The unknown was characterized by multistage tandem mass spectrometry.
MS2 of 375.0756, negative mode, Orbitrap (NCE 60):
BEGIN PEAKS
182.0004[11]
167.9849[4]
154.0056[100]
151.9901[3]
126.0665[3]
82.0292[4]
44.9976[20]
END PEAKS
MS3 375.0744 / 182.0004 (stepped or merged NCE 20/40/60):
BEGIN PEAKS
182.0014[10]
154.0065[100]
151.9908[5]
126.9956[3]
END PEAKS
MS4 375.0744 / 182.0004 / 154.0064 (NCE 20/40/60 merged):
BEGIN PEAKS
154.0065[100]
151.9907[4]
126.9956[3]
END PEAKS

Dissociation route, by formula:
C18H16ClN2O5-, minus C10H11NO3 gives C8H5ClNO2-, minus CO gives C7H5ClNO-
{"adduct": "[M+HCOO]-", "formula": "C17H15ClN2O3", "smiles": "CC(NC(=O)Cn1c(=O)oc2ccc(Cl)cc21)c1ccccc1"}
